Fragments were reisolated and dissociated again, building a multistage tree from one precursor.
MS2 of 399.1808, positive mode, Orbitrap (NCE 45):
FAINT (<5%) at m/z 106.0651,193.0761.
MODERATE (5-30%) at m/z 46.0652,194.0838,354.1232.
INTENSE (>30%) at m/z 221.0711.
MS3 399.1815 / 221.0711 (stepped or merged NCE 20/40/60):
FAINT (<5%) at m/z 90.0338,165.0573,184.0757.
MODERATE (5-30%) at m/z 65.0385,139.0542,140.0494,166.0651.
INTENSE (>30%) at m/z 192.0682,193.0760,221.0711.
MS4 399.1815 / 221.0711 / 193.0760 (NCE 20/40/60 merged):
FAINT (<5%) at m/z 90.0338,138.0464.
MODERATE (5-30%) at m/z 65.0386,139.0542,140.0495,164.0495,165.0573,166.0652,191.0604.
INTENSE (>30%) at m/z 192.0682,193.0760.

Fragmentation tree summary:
C24H23N4O2+, minus C10H14N2O gives C14H9N2O+, minus CO gives C13H9N2+
What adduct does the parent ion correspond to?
[M+H]+
Write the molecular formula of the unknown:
C24H22N4O2
Any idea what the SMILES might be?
CN(C)C(=O)Cc1ccc(NC(=O)c2ccc(-n3cnc4ccccc43)cc2)cc1
